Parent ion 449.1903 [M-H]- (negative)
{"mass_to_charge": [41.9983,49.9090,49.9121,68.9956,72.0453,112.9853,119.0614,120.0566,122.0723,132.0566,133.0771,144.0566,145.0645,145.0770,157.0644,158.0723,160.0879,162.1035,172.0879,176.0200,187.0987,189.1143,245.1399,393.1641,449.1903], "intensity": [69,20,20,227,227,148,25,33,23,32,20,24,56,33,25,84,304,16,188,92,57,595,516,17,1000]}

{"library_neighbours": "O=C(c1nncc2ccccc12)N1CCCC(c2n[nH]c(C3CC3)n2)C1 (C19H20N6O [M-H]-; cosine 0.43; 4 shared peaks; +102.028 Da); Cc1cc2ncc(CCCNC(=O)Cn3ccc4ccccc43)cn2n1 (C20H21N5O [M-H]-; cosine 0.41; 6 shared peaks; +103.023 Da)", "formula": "C21H25F3N6O2", "precursor_ion": "C21H24F3N6O2-", "diagnostic_ions": "41.9983 = cyanate", "class": "Organoheterocyclic compounds / Pyridopyrimidines", "smiles": "N(c1ncnc2c1CN(c1cnc(OC)c(C(F)(F)F)c1)CC2)C1CCN(C(=O)CC)C1", "name": "Leniolisib", "instrument": "Orbitrap ID-X, MSn scans merged into one pseudo-MS2", "collision_energy": "stepped or merged NCE 20/40/45/60"}
